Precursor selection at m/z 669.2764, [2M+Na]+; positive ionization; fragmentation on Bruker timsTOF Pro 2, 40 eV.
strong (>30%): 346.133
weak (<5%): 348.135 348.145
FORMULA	C19H18FN3O
